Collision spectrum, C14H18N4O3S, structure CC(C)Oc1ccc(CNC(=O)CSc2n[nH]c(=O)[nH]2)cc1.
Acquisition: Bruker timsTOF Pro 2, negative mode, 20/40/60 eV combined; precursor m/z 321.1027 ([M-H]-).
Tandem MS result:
Major (over 30%): 114.985, 247.120, 321.103 | Moderate (5 to 30%): 98.024, 112.982, 115.993, 130.008, 155.987 | Minor (up to 5%): 72.987, 84.021, 120.046, 127.992
CCS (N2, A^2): 178.5
